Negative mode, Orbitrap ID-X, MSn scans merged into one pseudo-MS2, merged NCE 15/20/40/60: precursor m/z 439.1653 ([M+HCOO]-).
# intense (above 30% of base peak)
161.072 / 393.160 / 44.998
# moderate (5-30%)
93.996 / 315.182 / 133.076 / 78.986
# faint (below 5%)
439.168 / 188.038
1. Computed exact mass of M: 394.1675
2. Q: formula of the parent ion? C19H27N4O6S-
3. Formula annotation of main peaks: 393.160 C18H25N4O4S-; 315.182 C17H23N4O2-; 161.072 C9H9N2O-; 93.996 CH4NO2S-; 78.986 CH3O2S-
4. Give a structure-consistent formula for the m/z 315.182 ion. C17H23N4O2-
5. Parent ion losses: CH2O2 (formic acid from the adduct) to 393.160
6. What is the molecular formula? C18H26N4O4S
7. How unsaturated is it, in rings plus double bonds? 8
8. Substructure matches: amide; sulfonamide; piperidine; furan; pyrazole
9. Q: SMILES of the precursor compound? Cc1nn(CCNC(=O)C2CCN(S(C)(=O)=O)CC2)c(C)c1-c1ccco1
